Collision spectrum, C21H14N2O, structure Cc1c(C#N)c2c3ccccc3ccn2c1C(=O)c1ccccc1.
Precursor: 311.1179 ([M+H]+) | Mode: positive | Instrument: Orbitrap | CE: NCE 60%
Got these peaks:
peak_list:
  - mz: 77.0381
    ab: 15
  - mz: 95.0488
    ab: 70
  - mz: 105.0331
    ab: 100
  - mz: 105.0445
    ab: 22
  - mz: 205.0758
    ab: 29
